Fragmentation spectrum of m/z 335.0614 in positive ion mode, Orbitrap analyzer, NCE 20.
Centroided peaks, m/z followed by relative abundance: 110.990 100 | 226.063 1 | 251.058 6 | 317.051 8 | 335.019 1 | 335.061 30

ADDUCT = [M+H]+
CANDIDATE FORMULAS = C16H15ClN2O2S (-0.5 ppm), C16H12ClF5 (-1.9 ppm), C18H16Cl2O2 (+4.2 ppm); 51 CHNOPSFCl formulas within 5 ppm
FORMULA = C16H15ClN2O2S
NEUTRAL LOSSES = H2O (water) to 317.051
SMILES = O=C(NCC1CC(=O)N(c2ccc(Cl)cc2)C1)c1cccs1
